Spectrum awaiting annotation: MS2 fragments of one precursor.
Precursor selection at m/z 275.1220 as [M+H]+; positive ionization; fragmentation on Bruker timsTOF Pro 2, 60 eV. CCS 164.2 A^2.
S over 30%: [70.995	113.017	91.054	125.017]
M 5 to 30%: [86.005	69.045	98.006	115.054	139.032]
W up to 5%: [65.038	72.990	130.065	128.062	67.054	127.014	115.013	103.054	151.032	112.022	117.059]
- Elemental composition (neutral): C15H18N2OS
- Structure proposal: c1ccc(Cc2csc(NC3CCOCC3)n2)cc1
- Name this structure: 4-benzyl-N-(oxan-4-yl)-1,3-thiazol-2-amine
